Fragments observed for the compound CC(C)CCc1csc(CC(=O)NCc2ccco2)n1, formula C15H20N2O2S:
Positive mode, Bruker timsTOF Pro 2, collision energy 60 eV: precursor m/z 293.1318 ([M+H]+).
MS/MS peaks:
+++ (> 30 %) | 81.034 [C5H5O+]
++ (5–30 %) | 99.014 [C4H5NS+] / 112.022 [C5H6NS+]
+ (≤ 5 %) | 70.995
